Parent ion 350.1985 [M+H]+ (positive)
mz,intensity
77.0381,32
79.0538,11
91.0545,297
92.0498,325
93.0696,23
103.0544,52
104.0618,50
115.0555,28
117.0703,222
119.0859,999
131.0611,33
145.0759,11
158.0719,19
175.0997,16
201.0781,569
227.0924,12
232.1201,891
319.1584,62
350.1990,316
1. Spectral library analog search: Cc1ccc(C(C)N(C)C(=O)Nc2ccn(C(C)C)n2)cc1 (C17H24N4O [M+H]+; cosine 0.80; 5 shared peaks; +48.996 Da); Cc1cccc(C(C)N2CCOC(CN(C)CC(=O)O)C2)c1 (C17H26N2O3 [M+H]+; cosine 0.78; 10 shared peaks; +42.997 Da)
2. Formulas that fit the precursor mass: C20H23N5O (+2.8 ppm), C14H25F2N5O3 (-3.8 ppm), C16H29ClFN3O2 (-5.8 ppm); 27 CHNOPSFCl formulas within 10 ppm
3. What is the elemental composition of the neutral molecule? C20H23N5O
4. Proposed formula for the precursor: C20H24N5O+
5. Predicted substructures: urea; benzene ring; pyridine; pyrazole
6. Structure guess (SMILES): Cc1ccc(C(C)N(C)C(=O)Nc2ccn(Cc3ccccn3)n2)cc1
7. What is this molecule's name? 1-methyl-1-[1-(4-methylphenyl)ethyl]-3-{1-[(pyridin-2-yl)methyl]-1H-pyrazol-3-yl}urea
8. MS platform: Bruker timsTOF Pro 2
9. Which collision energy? 20/40/60 eV combined
10. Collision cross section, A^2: 184.5
